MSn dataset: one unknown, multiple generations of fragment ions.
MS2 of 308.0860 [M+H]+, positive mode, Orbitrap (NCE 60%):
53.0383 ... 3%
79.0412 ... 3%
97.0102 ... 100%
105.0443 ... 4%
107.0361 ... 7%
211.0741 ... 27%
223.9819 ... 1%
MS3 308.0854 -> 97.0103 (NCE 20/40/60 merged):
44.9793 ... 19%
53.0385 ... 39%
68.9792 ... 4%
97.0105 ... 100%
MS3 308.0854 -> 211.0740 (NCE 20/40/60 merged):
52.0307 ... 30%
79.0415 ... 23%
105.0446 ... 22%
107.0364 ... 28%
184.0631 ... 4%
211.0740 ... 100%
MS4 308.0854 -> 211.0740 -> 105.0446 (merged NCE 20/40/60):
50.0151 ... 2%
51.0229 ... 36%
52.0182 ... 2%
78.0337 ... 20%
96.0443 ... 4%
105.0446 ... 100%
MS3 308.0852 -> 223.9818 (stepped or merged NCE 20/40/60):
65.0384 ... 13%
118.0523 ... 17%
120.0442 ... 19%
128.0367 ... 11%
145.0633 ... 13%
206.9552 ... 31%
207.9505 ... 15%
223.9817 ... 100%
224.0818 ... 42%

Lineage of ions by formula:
C17H14N3OS+ -(C12H9N3O)-> C5H5S+
C17H14N3OS+ -(C5H5S)-> C12H9N3O+ -(C6H4NO)-> C6H5N2+
What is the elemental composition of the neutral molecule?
C17H13N3OS
Any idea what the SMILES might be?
c1c(NCc2cccs2)ccc2oc(-c3cccnc3)nc12
Compound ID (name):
2-(pyridin-3-yl)-N-(thiophen-2-ylmethyl)-1,3-benzoxazol-5-amine
